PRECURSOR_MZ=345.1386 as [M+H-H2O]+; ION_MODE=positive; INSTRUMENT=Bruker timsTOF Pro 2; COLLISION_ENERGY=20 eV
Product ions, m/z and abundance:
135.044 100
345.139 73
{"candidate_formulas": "C17H22N4O3S (+1.7 ppm), C14H29ClFO5P (-1.7 ppm), C20H18F4N2 (+3.5 ppm), C11H25Cl2FN6O2 (+5.2 ppm), C10H25ClFN6O3P (+5.7 ppm); 92 CHNOPSFCl formulas within 10 ppm", "formula": "C17H22N4O3S", "fragments": "135.044 C8H7O2+", "smiles": "CCOc1cc(NC(=O)CSc2nc(C)cc(N)n2)ccc1OCC"}
